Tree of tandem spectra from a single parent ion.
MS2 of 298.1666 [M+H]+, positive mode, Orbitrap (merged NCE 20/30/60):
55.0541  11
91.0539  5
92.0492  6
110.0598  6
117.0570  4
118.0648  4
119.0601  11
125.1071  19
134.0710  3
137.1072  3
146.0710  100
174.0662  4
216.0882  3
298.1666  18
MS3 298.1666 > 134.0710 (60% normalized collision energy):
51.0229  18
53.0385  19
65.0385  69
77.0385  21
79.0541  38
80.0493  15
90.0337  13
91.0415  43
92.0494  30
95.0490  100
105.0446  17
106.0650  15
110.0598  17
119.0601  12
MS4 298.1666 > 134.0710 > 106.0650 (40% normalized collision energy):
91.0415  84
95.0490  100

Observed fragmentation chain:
C16H20N5O+ -(C9H12N2O)-> C7H8N3+ -(N2)-> C7H8N+
Formula: C16H19N5O
Smiles: c1nc2c(cnn2Cc2nc(C3CCCCC3)no2)cc1C
